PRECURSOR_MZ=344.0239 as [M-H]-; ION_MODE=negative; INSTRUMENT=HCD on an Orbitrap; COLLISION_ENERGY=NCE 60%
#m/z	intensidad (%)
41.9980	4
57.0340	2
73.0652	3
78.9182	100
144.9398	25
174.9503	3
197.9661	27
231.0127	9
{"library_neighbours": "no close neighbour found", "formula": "C12H16BrN3O4", "diagnostic_ions": "78.9182 = bromide; 41.9980 = cyanate", "groups": "carboxylic acid, carbamate, imidazole, aryl bromide", "smiles": "CC(C)(C)OC(=O)N1CCn2c(nc(Br)c2C(=O)O)C1"}
